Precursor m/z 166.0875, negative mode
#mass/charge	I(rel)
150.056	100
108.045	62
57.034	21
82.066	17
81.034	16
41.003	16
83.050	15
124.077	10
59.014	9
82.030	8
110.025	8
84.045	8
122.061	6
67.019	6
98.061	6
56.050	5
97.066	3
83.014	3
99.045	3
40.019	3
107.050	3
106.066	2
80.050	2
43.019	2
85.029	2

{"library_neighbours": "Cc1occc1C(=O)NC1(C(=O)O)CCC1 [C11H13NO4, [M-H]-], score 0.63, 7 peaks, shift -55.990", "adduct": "[M-H]-", "neutral_mass": "167.0946", "candidate_formulas": "C9H13NO2 (+0.9 ppm)", "formula": "C9H13NO2", "instrument": "Orbitrap ID-X", "collision_energy": "60% (normalized)"}
